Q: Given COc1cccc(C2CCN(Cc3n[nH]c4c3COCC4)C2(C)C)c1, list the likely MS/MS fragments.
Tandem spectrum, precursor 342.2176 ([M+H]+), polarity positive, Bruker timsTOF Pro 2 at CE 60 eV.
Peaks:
pic 77.0385 / 5, pic 91.0543 / 7, pic 97.0524 / 5, pic 107.0605 / 100,
pic 109.0758 / 3, pic 110.0602 / 21, pic 121.0653 / 15, pic 137.0710 / 75,
pic 145.0650 / 3, pic 147.0807 / 5, pic 159.0811 / 3, pic 160.0879 / 3
